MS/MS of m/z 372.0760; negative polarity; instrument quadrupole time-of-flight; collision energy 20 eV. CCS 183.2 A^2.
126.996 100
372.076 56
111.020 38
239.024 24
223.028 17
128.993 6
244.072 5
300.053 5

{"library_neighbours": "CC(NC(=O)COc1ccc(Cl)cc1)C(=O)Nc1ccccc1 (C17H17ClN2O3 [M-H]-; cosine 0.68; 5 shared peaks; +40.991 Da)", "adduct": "[M-H]-", "candidate_formulas": "C12H21Cl2F4NO3 (-0.5 ppm), C18H16ClN3O4 (+0.9 ppm), C14H23ClF2NO2PS (-2.9 ppm); 141 CHNOPSFCl formulas within 10 ppm", "formula": "C18H16ClN3O4", "precursor_ion": "C18H15ClN3O4-", "smiles": "COc1ccc(-c2nonc2NC(=O)C(C)Oc2ccccc2Cl)cc1", "name": "2-(2-chlorophenoxy)-N-[4-(4-methoxyphenyl)-1,2,5-oxadiazol-3-yl]propanamide"}
